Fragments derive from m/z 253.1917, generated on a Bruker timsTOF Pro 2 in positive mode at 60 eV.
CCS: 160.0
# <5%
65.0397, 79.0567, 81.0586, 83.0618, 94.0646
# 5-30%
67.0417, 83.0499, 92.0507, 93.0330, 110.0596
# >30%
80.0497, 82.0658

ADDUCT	[M+H]+
CANDIDATE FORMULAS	C7H24N8S (-0.2 ppm), C14H24N2O2 (+2.6 ppm), C7H21FN8O (+8.7 ppm); 5 CHNOPSFCl formulas within 10 ppm
FORMULA	C14H24N2O2
FRAGMENTS	110.0596 C6H8NO+, 83.0499 C5H7O+, 82.0658 C5H8N+, 80.0497 C5H6N+, 67.0417 C4H5N+
RDBE	4
SMILES	CN(C)C(CNC(=O)CC(C)(C)C)c1ccco1
NAME	N-[2-(dimethylamino)-2-(furan-2-yl)ethyl]-3,3-dimethylbutanamide
